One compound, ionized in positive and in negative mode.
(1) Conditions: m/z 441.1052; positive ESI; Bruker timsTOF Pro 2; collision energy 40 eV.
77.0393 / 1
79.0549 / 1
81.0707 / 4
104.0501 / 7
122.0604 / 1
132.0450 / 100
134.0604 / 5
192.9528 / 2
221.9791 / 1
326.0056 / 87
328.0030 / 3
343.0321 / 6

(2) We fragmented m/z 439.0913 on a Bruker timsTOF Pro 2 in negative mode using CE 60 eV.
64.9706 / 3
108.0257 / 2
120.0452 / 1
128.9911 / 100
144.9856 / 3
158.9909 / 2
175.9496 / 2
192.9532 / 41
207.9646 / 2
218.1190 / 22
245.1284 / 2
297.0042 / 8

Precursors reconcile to 440.0979 from 441.1052 as [M+H]+; 440.0986 from 439.0913 as [M-H]-.
1. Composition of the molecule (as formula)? C20H22ClFN2O4S
2. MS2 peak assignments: from the [M-H]- precursor, 218.1190 C13H16NO2-; 192.9532 C6H3ClFO2S-; 128.9911 C6H3ClF-
3. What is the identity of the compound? 4-[(3-chloro-4-fluorobenzenesulfonamido)methyl]-N-[(oxan-2-yl)methyl]benzamide
4. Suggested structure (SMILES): O=C(NCC1CCCCO1)c1ccc(CNS(=O)(=O)c2ccc(F)c(Cl)c2)cc1
